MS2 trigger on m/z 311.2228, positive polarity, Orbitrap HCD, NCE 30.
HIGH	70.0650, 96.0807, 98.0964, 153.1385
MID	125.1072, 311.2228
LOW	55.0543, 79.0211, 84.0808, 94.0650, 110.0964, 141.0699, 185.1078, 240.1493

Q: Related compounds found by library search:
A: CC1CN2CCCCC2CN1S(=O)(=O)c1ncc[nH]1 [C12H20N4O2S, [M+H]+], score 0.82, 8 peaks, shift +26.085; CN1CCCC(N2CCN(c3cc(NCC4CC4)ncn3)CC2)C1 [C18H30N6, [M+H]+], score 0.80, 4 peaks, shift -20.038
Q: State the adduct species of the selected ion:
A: [M+H]+
Q: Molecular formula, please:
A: C19H26N4
Q: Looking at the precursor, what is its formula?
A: C19H27N4+
Q: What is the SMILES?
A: CN1CCC(N2CC(n3c(C4CC4)nc4ccccc43)C2)CC1
